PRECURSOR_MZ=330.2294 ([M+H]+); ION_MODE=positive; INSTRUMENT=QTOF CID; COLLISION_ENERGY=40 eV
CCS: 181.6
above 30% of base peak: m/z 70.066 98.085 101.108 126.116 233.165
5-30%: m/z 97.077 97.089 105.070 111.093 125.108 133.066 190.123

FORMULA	C18H27N5O
SMILES	O(CCN1CCN(Cc2nnc(C)n2C)CC1)c1cccc(C)c1
